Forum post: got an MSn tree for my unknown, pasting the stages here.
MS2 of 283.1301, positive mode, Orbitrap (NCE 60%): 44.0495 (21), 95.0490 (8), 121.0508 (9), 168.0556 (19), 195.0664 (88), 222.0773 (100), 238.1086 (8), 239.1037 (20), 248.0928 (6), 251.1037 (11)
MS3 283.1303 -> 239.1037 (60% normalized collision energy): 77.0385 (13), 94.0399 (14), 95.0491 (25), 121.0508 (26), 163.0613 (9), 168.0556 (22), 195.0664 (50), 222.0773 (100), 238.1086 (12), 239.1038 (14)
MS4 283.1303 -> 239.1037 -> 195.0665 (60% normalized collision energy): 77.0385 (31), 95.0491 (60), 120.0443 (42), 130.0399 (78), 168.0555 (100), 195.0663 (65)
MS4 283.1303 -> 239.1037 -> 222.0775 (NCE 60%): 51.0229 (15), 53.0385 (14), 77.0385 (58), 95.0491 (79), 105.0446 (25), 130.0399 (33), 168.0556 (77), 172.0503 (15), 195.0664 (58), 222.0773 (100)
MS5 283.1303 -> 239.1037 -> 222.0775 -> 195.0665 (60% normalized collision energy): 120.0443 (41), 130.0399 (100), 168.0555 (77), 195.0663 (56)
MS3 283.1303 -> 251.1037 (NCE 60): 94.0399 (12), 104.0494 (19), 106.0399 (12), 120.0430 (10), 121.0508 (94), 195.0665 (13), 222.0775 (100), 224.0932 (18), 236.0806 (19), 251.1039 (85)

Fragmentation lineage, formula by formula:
C14H15N6O+ -(C2H4O)-> C12H11N6+ -(CH4N2)-> C11H7N4+
C14H15N6O+ -(C2H4O)-> C12H11N6+ -(H3N)-> C12H8N5+ -(CHN)-> C11H7N4+
C14H15N6O+ -(CH4O)-> C13H11N6+
Adduct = [M+H]+
Formula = C14H14N6O
Smiles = OCCNc1nc(Nc2ccccc2)nc2nccnc12
